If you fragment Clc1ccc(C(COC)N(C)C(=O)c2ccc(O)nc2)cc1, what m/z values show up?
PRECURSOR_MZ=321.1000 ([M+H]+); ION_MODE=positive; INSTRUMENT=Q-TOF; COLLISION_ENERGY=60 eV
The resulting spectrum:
s (>30%): [154.0430 137.0153 135.0575 122.0246 102.0467 101.0398 91.0541 78.0333]
